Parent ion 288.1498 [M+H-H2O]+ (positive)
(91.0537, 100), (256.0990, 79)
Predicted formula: C19H19N3O. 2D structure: O=C(Nc1c(C)cc(C)cc1C)c1cc2ccccc2nc1N. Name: 2-amino-N-(2,4,6-trimethylphenyl)quinoline-3-carboxamide. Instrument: Orbitrap ID-X. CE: NCE 60%.
